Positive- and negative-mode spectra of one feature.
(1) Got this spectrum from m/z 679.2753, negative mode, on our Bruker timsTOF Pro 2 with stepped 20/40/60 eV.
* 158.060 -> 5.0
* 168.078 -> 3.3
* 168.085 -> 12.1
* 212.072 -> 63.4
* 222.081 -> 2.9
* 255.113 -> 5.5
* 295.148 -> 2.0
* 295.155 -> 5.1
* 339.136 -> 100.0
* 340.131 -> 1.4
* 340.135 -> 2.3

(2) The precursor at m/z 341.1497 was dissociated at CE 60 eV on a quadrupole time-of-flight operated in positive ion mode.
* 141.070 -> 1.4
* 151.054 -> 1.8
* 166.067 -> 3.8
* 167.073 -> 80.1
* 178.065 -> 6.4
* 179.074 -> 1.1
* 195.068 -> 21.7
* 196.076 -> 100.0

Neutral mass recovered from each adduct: 340.1413 from 679.2753 as [2M-H]-; 340.1424 from 341.1497 as [M+H]+.
Q: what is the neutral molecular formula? C19H20N2O4
Exercise: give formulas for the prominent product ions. from the [2M-H]- precursor, 339.136 C19H19N2O4-, 255.113 C15H15N2O2-, 212.072 C13H10NO2-, 158.060 C10H8NO-
Deduced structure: C(=O)(O)CC1CN(C(=O)c2ccccc2Nc2ccccc2)CCO1
